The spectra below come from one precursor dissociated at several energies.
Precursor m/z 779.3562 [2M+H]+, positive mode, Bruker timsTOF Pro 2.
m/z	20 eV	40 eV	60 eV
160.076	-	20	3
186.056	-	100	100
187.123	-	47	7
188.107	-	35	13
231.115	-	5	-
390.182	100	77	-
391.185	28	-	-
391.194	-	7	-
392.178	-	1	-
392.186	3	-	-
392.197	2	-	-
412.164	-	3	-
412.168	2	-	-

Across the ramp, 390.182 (C23H24N3O3+) is the base peak at the low end and 186.056 (C11H8NO2+) at the high end.
{"fragments": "390.182 C23H24N3O3+, 188.107 C12H14NO+, 187.123 C12H15N2+, 186.056 C11H8NO2+, 160.076 C10H10NO+", "formula": "C23H23N3O3", "smiles": "Cn1cc(C(=O)NC(CN2CCCC2=O)c2ccccc2)c2ccccc2c1=O"}
